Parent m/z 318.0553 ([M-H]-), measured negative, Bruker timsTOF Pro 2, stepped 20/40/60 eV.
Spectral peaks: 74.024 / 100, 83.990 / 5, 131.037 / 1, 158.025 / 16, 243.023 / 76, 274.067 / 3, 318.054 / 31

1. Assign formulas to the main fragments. 243.023 C12H7N2O2S-, 158.025 C9H4NO2-, 74.024 C2H4NO2-
2. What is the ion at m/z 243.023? C12H7N2O2S-
3. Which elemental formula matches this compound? C14H13N3O4S
4. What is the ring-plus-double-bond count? 10
5. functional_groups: carboxylic acid, amide, benzene ring, thiazole
6. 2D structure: O=C(O)CNC(=O)Cc1ccc(NC(=O)c2cscn2)cc1
